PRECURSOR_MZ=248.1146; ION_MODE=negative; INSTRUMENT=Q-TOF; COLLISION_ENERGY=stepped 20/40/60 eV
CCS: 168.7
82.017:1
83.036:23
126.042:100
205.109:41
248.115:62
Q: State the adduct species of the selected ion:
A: [M-H]-
Q: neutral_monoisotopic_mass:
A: 249.1226
Q: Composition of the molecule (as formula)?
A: C11H15N5O2
Q: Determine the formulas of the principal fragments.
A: 205.109 C10H13N4O-; 126.042 C3H4N5O-; 83.036 C2H3N4-
Q: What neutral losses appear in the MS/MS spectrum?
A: CHNO (isocyanic acid) to 205.109
Q: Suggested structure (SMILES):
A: NC(=O)c1[nH]nnc1NC(=O)CC1=CCCCC1
